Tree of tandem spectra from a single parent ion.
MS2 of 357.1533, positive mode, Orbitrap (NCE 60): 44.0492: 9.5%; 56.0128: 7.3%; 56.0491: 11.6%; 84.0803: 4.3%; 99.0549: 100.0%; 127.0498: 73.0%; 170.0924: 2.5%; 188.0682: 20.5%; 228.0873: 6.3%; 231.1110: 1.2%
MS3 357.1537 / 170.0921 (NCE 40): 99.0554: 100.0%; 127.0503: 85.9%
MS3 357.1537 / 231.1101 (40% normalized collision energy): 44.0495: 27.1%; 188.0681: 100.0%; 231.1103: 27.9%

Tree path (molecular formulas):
C16H20F3N4O2+, minus C9H8F3N gives C7H12N3O2+
C16H20F3N4O2+, minus C5H6N2O2 gives C11H14F3N2+
- Selected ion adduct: [M+H]+
- Which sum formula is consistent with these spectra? C16H19F3N4O2
- Structural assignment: O=C1CNC(=O)N1CCN1CCN(c2cccc(C(F)(F)F)c2)CC1
